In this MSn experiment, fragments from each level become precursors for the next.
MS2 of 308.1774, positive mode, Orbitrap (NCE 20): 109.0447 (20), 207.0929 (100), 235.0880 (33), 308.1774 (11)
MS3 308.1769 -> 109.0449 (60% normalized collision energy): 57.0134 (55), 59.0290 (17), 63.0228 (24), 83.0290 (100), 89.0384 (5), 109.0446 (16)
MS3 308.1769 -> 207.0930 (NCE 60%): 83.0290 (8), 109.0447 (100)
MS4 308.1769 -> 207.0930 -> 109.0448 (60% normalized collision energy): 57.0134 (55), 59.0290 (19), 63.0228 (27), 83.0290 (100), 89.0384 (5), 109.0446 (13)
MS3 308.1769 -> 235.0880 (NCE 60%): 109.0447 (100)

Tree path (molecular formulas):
C16H23FN3O2+ -(C9H17N3O2)-> C7H6F+
C16H23FN3O2+ -(C5H11NO)-> C11H12FN2O+ -(C4H6N2O)-> C7H6F+
C16H23FN3O2+ -(C4H11N)-> C12H12FN2O2+
{"adduct": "[M+H]+", "formula": "C16H22FN3O2", "name": "2-{3-[(4-FLUOROPHENYL)METHYL]-2-OXOIMIDAZOLIDIN-1-YL}-N-(2-METHYLPROPYL)ACETAMIDE", "smiles": "C1CN(CC(=O)NCC(C)C)C(=O)N1Cc1ccc(F)cc1"}
